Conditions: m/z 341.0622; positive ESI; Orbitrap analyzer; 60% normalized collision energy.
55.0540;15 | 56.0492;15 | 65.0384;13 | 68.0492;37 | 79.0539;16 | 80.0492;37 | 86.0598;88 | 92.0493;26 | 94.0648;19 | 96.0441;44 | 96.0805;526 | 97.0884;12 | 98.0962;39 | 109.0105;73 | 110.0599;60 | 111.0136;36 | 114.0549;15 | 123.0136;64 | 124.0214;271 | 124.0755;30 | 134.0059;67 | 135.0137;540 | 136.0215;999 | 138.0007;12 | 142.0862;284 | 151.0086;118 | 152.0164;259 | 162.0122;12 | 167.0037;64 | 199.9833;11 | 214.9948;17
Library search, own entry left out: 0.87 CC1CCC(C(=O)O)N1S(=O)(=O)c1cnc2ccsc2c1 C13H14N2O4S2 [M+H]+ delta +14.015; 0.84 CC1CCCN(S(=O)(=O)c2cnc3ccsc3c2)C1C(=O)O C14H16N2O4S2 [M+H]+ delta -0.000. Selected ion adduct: [M+H]+. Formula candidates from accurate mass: C14H16N2O4S2 (-0.7 ppm), C14H8N6O5 (-2.0 ppm), C11H17FN2O5S2 (-4.0 ppm), C6H16Cl2F2N8S (-4.3 ppm); 59 CHNOPSFCl formulas within 5 ppm. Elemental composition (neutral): C14H16N2O4S2. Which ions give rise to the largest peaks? 136.0215 C7H6NS+, 135.0137 C7H5NS+, 96.0805 C6H10N+. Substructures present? carboxylic acid, sulfonamide, pyridine, pyrrolidine, thiophene. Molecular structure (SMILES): CCC1C(C(=O)O)CCN1S(=O)(=O)c1cnc2ccsc2c1.
